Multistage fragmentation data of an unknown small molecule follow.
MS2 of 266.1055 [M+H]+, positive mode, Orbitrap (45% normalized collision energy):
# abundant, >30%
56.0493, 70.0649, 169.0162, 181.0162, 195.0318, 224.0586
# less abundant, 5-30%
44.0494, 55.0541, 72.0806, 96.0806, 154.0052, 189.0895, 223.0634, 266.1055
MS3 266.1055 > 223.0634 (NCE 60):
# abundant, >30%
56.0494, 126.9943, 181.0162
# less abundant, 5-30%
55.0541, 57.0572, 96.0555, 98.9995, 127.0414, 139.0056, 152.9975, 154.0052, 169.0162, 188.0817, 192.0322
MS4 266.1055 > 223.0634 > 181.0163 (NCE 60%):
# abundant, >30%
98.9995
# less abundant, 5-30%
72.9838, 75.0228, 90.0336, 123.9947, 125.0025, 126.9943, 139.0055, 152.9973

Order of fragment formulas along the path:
C13H17ClN3O+ -(C2H5N)-> C11H12ClN2O+ -(C3H6)-> C8H6ClN2O+
1. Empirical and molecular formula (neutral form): C13H16ClN3O
2. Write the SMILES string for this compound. CC1CCN(c2nc3cc(Cl)ccc3o2)CCN1
